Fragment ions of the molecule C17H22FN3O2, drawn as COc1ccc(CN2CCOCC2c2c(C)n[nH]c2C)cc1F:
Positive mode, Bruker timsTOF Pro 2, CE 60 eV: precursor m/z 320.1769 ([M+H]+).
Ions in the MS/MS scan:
M/Z          INTENSITY
77.0393      39
83.0300      2
91.0548      6
95.0298      3
96.0376      21
105.0341     23
109.0454     10
124.0324     10
139.0558     100
CCS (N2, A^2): 176.5
